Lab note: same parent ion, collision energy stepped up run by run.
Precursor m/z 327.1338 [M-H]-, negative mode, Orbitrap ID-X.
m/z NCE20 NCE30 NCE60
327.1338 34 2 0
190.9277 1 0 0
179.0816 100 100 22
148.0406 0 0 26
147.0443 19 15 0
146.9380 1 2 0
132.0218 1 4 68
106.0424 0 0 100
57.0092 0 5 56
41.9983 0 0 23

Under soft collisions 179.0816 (C9H11N2O2-) leads; under hard collisions 106.0424 (C7H6O-) leads.
Fragments	179.0816 C9H11N2O2-, 148.0406 C8H6NO2-, 147.0443 C9H7O2-, 132.0218 C8H4O2-, 106.0424 C7H6O-, 57.0092 CHN2O-, 41.9983 CNO-
Formula	C18H20N2O4
Smiles	COc1ccc(CC(=O)NNC(=O)Cc2ccc(OC)cc2)cc1
